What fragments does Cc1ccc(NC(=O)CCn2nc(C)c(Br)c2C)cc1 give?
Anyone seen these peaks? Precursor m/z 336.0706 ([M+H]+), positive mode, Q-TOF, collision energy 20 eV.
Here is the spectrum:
Big peaks, over 30%	162.092 [C10H12NO+]; 228.998 [C8H10BrN2O+]
Mid-size peaks, 5 to 30%	174.987 [C5H8BrN2+]; 336.071 [C15H19BrN3O+]
Small peaks, up to 5%	144.081 [C10H10N+]
CCS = 173.6
